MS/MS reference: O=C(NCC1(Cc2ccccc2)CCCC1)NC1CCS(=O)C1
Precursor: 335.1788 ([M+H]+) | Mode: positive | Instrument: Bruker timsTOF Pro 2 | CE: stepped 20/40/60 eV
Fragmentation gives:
strong (>30%): 120.049 102.038
medium (5-30%): 91.056 85.012 335.180 103.022 317.169 146.028
Ion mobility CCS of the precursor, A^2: 260.9
